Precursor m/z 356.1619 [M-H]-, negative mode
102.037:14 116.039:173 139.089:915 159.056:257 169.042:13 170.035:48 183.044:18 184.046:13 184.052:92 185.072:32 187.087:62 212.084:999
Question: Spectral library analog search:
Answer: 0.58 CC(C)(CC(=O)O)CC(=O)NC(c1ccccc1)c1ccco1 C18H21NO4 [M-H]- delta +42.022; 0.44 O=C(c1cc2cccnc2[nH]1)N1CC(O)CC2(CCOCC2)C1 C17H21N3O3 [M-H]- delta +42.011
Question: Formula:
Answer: C19H23N3O4
Question: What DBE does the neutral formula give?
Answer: 10
Question: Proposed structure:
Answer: CC(C)(C)Cc1nc(-c2cccc(C(=O)N3CCCC3C(=O)O)c2)no1
Question: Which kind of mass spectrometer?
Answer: Bruker timsTOF Pro 2
Question: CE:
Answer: 60 eV
Question: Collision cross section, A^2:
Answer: 193.2
